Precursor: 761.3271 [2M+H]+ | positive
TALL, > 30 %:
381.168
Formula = C19H20N6O3
Rdbe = 13
Instrument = Bruker timsTOF Pro 2
Collision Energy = 20 eV
Ccs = 273.4
